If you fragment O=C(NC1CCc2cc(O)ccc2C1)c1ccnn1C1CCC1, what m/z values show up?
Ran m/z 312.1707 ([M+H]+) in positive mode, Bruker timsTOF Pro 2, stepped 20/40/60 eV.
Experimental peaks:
91.055(0.120) C7H7+
95.025(0.106) C4H3N2O+
107.050(0.150) C7H7O+
112.051(0.044) C4H6N3O+
119.086(0.089) C9H11+
131.049(0.026) C9H7O+
132.057(0.090) C7H6N3+
147.081(1.000) C10H11O+
159.081(0.031) C11H11O+
201.128(0.078)
258.124(0.297) C14H16N3O2+
312.171(0.182) C18H22N3O2+
Ion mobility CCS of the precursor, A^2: 181.8
